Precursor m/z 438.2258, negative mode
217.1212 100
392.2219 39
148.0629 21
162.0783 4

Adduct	[M+HCOO]-
Candidate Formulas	C21H27N7O (-0.3 ppm), C23H30F3NO (-0.9 ppm), C26H29F2N (+2.0 ppm), C11H30F3N9OS (+7.6 ppm); 48 CHNOPSFCl formulas within 10 ppm
Formula	C21H27N7O
Precursor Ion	C22H28N7O3-
Neutral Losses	CH2O2 (formic acid from the adduct) to 392.2219
Smiles	Cc1cc(C)cc(C(C)NC(=O)N2CCN(c3ncnc4c3cnn4C)CC2)c1
Instrument	Bruker timsTOF Pro 2
Collision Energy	20/40/60 eV combined
Ccs	212.9
